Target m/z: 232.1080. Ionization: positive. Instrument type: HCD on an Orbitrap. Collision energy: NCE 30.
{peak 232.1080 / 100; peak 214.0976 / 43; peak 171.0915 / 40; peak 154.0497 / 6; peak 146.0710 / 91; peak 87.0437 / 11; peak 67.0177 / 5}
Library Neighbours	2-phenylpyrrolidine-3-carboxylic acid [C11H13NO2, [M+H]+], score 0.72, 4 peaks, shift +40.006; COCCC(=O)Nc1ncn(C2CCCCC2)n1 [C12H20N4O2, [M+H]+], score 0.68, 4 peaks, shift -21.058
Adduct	[M+NH4]+
Candidate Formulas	C12H10N2O2 (-0.2 ppm), C9H14ClF3 (+2.6 ppm), C7H11ClN6 (+3.7 ppm); 5 CHNOPSFCl formulas within 5 ppm
Formula	C12H10N2O2
Smiles	c1ncccc1Nc1ccc(C(=O)O)cc1
